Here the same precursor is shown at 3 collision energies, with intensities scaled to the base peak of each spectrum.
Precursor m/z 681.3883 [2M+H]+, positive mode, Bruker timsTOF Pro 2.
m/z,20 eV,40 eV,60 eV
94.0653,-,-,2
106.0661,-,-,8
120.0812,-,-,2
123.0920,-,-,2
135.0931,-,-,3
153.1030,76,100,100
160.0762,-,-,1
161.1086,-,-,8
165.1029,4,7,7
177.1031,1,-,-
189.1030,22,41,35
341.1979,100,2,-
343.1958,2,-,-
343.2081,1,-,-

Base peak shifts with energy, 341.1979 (C19H25N4O2+) first, then 153.1030 (C8H13N2O+) at the top of the ramp.
FORMULA: C19H24N4O2
SMILES: Cn1cc(C2OCCC2CNC2CCN(c3ccccc3)C2=O)cn1
NAME: 3-({[2-(1-methyl-1H-pyrazol-4-yl)oxolan-3-yl]methyl}amino)-1-phenylpyrrolidin-2-one
